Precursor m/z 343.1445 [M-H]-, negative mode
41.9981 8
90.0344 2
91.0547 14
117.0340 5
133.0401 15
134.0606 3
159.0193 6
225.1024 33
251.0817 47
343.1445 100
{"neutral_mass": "344.1525", "formula": "C22H20N2O2", "fragments": "251.0817 C15H11N2O2-, 225.1024 C14H13N2O-, 133.0401 C7H5N2O-", "neutral_losses": "C7H8 (toluene) to 251.0817", "smiles": "Cc1ccccc1C(=O)Nc1cccc(NC(=O)Cc2ccccc2)c1", "instrument": "Orbitrap ID-X", "collision_energy": "NCE 20/45/60 merged"}
